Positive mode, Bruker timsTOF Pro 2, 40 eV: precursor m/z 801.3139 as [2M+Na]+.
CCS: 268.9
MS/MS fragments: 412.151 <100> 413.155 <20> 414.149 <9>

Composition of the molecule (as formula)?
C19H24ClN5O2
